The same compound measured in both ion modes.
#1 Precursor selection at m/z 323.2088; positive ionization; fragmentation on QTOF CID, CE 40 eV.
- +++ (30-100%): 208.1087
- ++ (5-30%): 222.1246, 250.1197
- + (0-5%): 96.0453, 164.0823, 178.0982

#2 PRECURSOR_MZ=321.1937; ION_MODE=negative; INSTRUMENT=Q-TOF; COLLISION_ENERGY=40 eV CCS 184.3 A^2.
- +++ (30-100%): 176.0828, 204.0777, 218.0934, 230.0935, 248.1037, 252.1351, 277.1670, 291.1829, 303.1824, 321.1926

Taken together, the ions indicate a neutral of 322.2015 from 323.2088 as [M+H]+, 322.2010 from 321.1937 as [M-H]-.
Question: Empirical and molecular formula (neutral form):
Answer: C16H26N4O3
Question: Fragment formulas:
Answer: from the [M+H]+ precursor, 250.1197 C12H16N3O3+, 222.1246 C11H16N3O2+, 208.1087 C10H14N3O2+
Question: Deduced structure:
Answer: Cc1nc(N2CCOCC2)[nH]c(=O)c1CCC(=O)NCC(C)C
